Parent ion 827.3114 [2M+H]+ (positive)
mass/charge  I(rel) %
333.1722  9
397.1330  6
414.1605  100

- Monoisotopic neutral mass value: 413.1522
- What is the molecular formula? C20H23N5O3S
- Calculated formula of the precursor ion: C40H47N10O6S2+
- Annotation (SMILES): Cc1nn(-c2ccc(S(N)(=O)=O)cc2)c(C)c1CCC(=O)NCc1ccncc1
- Instrument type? Bruker timsTOF Pro 2
- CE: 20/40/60 eV combined
- Collision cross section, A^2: 264.3
